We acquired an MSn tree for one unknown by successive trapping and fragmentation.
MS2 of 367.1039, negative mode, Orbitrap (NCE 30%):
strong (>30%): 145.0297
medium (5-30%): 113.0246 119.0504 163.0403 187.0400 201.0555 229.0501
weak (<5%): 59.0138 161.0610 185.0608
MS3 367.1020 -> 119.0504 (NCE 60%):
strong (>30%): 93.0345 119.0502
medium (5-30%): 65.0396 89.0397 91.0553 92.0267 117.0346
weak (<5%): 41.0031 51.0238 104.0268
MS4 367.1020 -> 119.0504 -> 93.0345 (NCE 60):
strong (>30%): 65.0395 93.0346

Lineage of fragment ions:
C17H19O9- -(C9H12O8)-> C8H7O- -(C2H2)-> C6H5O-
ADDUCT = [M-H]-
FORMULA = C17H20O9
SMILES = CC(=O)OC1C(O)C(CO)OC(O)C1OC(=O)C=Cc1ccc(O)cc1
